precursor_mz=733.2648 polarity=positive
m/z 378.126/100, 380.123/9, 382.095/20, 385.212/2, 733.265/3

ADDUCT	[2M+Na]+
NEUTRAL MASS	355.1366
FORMULA	C16H22FN3O3S
INSTRUMENT	Bruker timsTOF Pro 2
COLLISION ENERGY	20 eV
CCS	259.4
